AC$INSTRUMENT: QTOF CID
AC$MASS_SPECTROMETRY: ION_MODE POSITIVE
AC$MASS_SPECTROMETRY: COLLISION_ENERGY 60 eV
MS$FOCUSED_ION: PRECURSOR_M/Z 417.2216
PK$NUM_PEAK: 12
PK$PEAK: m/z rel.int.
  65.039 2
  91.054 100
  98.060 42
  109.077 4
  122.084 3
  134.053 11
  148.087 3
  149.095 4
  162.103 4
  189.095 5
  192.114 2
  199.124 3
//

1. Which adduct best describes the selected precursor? [M+H]+
2. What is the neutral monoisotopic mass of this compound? 416.2136
3. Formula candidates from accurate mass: C12H29FN8O7 (0.0 ppm), C18H35F3N2OS2 (+0.1 ppm), C21H26F2N6O (+1.7 ppm), C23H32N2O3S (+2.3 ppm), C14H31F2N6O4P (+7.4 ppm); 101 CHNOPSFCl formulas within 10 ppm
4. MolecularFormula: C21H26F2N6O
5. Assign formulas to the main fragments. 189.095 C7H11F2N4+, 148.087 C8H10N3+, 134.053 C4H6F2N3+, 109.077 C6H9N2+, 98.060 C5H8NO+, 91.054 C7H7+
6. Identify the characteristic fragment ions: 91.054 = benzyl/tropylium
7. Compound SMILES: C(C(F)F)n1ncnc1CN1CCOCC1c1c(C)nn(Cc2ccccc2)c1C
